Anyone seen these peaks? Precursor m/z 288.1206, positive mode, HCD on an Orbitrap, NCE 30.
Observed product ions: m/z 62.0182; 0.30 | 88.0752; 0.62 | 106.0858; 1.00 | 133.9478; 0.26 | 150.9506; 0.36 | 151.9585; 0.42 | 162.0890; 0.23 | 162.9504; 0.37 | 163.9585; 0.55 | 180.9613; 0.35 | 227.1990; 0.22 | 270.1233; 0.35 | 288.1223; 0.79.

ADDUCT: [M+Na]+
CANDIDATE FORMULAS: C14H19NO4 (-0.1 ppm), C11H20FNO5 (-4.4 ppm), C7H16F5N5 (-4.6 ppm); 7 CHNOPSFCl formulas within 5 ppm
FORMULA: C14H19NO4
FRAGMENTS: 162.0890 C8H13NNaO+, 88.0752 C4H10NO+
RDBE: 6
GROUPS: carboxylic acid, amide, furan
SMILES: Cc1occc1C(=O)NC1CCCCCC1C(=O)O
